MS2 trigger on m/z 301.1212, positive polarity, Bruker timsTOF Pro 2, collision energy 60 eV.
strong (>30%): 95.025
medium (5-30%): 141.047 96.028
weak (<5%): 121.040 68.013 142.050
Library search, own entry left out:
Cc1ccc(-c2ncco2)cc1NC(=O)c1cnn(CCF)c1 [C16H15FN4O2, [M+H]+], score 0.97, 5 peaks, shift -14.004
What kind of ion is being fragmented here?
[M+H]+
Predicted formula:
C14H13FN6O
Which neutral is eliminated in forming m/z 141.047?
C8H8N4
In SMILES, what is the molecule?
O=C(Nc1ccc(-n2nccn2)cc1)c1cnn(CCF)c1
